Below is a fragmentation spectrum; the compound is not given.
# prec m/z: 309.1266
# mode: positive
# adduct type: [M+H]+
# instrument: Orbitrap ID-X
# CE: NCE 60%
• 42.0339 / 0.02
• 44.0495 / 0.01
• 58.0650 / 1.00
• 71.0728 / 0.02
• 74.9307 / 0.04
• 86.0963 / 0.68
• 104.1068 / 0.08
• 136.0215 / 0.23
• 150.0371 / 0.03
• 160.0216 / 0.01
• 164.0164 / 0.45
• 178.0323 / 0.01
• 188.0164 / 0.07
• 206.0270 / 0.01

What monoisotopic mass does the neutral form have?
308.1195
Formula, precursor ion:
C15H21N2O3S+
Assign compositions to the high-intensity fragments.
188.0164 C10H6NOS+; 164.0164 C8H6NOS+; 136.0215 C7H6NS+; 104.1068 C5H14NO+; 86.0963 C5H12N+; 58.0650 C3H8N+
What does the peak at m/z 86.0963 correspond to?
C5H12N+
Precursor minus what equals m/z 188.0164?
C5H15NO2
Are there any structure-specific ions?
58.0650 = dimethyliminium
Give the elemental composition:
C15H20N2O3S
RDBE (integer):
7
Detected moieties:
ester; lactam; tertiary amine; thioether; benzene ring
Connectivity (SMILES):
CN(C)CCCOC(=O)CC1Sc2ccccc2NC1=O
Name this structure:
3-(dimethylamino)propyl (3-oxo-3,4-dihydro-2H-1,4-benzothiazin-2-yl)acetate
